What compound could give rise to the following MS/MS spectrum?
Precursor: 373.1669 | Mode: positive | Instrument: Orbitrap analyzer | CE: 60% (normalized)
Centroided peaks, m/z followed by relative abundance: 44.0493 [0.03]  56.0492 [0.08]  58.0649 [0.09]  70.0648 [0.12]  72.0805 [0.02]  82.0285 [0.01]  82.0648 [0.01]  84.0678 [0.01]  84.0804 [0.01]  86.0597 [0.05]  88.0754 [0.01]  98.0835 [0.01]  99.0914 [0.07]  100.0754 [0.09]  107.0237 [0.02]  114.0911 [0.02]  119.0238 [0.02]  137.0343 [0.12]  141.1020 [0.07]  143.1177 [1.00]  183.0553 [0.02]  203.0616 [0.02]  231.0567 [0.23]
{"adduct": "[M+H]+", "formula": "C19H21FN4O3", "groups": "tertiary amine; urea; benzene ring; pyridine; piperazine; morpholine; aryl fluoride", "smiles": "O=C(Nc1ccc(Oc2ccc(F)cc2)nc1)N1CCN2CCOCC2C1"}
